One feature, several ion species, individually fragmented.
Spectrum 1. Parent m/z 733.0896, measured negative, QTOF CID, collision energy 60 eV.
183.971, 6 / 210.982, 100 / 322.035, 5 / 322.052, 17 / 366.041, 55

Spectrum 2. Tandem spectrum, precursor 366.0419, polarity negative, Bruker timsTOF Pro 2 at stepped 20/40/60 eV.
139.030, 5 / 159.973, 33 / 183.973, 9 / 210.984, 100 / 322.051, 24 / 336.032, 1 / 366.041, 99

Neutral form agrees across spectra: 367.0484 from 733.0896 as [2M-H]-, 367.0492 from 366.0419 as [M-H]-.
FORMULA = C16H15Cl2N3O3
FRAGMENTS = from the [M-H]- precursor, 322.051 C15H14Cl2N3O-; 210.984 C9H5Cl2N2-; 139.030 C9H3N2-
SMILES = CC1(C(=O)O)CCN(C(=O)c2ccn(-c3ccc(Cl)c(Cl)c3)n2)C1
NAME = 1-[1-(3,4-dichlorophenyl)-1H-pyrazole-3-carbonyl]-3-methylpyrrolidine-3-carboxylic acid
